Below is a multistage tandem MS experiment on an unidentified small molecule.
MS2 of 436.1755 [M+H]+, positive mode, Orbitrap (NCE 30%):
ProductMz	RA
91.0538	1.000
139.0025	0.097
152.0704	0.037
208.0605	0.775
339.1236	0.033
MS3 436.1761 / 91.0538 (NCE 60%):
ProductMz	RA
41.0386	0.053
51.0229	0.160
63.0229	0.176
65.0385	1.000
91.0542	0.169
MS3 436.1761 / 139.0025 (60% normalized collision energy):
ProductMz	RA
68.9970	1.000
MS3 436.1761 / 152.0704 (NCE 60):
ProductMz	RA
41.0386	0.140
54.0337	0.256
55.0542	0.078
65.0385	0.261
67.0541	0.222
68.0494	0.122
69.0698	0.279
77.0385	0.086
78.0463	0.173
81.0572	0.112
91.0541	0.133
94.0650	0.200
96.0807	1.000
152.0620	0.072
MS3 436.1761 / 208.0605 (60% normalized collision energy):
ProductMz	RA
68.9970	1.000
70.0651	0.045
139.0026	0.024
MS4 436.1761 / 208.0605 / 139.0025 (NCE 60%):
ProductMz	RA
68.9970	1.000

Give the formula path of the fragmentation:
C25H26NO6+, minus C18H19NO6 gives C7H7+
C25H26NO6+, minus C19H23NO2 gives C6H3O4+
C25H26NO6+, minus C17H16O4 gives C8H10NO2+
C25H26NO6+, minus C15H16O2 gives C10H10NO4+, minus C4H7N gives C6H3O4+
Formula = C25H25NO6
Smiles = COc1ccc(C2CCCN2C(=O)c2cc(=O)c(OCc3ccccc3)co2)c(OC)c1
